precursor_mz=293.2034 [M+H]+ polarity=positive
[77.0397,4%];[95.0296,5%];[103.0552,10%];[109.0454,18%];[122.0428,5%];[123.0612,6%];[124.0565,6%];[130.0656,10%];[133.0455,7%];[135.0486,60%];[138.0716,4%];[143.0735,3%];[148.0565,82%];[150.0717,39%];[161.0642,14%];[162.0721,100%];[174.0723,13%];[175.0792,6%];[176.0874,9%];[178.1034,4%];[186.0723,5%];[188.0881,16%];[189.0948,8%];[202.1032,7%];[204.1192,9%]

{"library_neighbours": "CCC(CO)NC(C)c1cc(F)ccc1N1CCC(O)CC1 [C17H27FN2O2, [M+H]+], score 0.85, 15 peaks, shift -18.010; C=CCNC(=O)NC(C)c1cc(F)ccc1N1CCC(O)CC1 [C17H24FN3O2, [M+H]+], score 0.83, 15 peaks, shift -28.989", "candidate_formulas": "C16H30ClFO (-2.7 ppm), C17H25FN2O (+3.5 ppm), C17H28N2S (-4.1 ppm), C10H22F2N8 (+8.8 ppm), C12H28N4O2S (+9.7 ppm); 11 CHNOPSFCl formulas within 10 ppm", "formula": "C17H25FN2O", "precursor_ion": "C17H26FN2O+", "smiles": "C=C(C)CNC(C)c1cc(F)ccc1N1CCC(O)CC1", "instrument": "Bruker timsTOF Pro 2", "collision_energy": "60 eV", "ccs": "166.9"}
